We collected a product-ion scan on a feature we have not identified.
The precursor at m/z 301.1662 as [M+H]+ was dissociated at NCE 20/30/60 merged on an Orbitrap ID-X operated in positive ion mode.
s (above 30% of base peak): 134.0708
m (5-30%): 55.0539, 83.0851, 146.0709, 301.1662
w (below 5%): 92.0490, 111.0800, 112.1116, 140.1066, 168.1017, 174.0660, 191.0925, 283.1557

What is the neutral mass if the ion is [M+H]+? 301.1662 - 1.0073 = 300.1589 Da.
Accurate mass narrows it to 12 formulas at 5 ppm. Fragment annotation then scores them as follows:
C16H20N4O2 +1.0 ppm, 100%
C9H20N10S -1.3 ppm, 95%
C13H21FN4O3 -2.8 ppm, 92%
C11H21ClN8 +3.8 ppm, 90%
Under C16H20N4O2, m/z 283.1557 reads as C16H19N4O+; under C9H20N10S it has no valid formula.
Looks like C16H20N4O2 is the answer: fragments fit, +1.0 ppm, RDBE 9.
Sub-formulas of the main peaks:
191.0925 C9H11N4O+, loss of C7H10O
146.0709 C8H8N3+, loss of C8H13NO2
134.0708 C7H8N3+, loss of C9H13NO2
83.0851 C6H11+, loss of C10H10N4O2
55.0539 C4H7+, loss of C12H14N4O2
Which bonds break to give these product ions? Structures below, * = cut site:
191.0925 *NCC(=O)Nc1nc2ccccc2[nH]1
134.0708 *Nc1nc2ccccc2[nH]1
83.0851 *C1CCCCC1
The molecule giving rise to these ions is O=C(CNC(=O)C1CCCCC1)Nc1nc2ccccc2[nH]1 (C16H20N4O2).
Heads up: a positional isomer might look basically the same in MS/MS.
